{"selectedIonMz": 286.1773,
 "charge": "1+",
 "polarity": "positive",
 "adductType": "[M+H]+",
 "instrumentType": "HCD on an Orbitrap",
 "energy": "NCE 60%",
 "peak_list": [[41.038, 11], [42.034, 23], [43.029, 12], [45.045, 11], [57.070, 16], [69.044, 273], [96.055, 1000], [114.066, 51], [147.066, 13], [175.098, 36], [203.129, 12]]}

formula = C14H19N7
smiles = Cn1ncc(CNc2nccn3nc(C(C)(C)C)cc23)n1
